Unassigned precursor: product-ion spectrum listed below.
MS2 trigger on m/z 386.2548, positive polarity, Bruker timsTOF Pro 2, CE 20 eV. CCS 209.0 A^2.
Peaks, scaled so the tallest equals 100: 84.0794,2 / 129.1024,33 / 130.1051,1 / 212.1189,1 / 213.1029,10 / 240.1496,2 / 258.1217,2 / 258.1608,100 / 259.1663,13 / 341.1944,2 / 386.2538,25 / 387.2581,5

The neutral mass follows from [M+NH4]+ as 386.2548 - 18.0338 = 368.2210 Da.
Formula: C21H28N4O2, -0.7 ppm, RDBE 10 (one of 38 candidates at 10 ppm).
Product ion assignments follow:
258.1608 C15H20N3O+, loss of C6H12N2O
213.1029 C13H13N2O+, loss of C8H19N3O
129.1024 C6H13N2O+, loss of C15H19N3O
Identified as CC1CC1C(=O)NCCC(=O)Nc1nc2ccccc2n1C1CCCCC1 (molecular formula C21H28N4O2).
